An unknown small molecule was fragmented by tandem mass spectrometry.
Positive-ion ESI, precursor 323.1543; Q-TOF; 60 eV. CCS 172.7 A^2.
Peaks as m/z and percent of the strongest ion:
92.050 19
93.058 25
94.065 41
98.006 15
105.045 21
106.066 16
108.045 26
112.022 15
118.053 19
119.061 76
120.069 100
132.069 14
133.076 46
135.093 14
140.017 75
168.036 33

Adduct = [M+H]+
Formula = C15H22N4O2S
Name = N-methyl-6-(2-methylpropane-2-sulfonyl)-N-[2-(1H-pyrazol-1-yl)ethyl]pyridin-3-amine
Smiles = CN(CCn1cccn1)c1ccc(S(=O)(=O)C(C)(C)C)nc1
